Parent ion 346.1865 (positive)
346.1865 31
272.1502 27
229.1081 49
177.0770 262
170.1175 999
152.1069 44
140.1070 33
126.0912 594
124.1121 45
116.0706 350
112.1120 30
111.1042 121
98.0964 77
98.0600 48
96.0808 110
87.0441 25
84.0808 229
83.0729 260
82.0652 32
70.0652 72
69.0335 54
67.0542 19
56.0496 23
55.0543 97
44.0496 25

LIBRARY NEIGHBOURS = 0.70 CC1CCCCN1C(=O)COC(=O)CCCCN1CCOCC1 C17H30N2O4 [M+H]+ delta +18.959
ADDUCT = [M+H]+
FORMULA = C17H23N5O3
FRAGMENTS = 177.0770 C8H9N4O+, 170.1175 C9H16NO2+, 126.0912 C7H12NO+, 116.0706 C5H10NO2+, 111.1042 C7H13N+, 96.0808 C6H10N+, 84.0808 C5H10N+, 83.0729 C5H9N+
SMILES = Cn1cc(-c2cnc(OC3CCN(C4COCC4O)CC3)nc2)cn1
INSTRUMENT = Orbitrap ID-X
COLLISION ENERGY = NCE 45%
